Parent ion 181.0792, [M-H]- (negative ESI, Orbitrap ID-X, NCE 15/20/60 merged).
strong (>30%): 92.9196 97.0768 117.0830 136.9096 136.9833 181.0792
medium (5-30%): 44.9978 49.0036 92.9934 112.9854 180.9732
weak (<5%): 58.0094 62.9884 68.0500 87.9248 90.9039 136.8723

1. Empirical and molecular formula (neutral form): C6H12F2N2O2
2. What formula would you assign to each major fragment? 117.0830 C5H10FN2-; 97.0768 C5H9N2-; 44.9978 CHO2-
3. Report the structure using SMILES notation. NCCCC(N)(C(=O)O)C(F)F
4. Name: Eflornithine
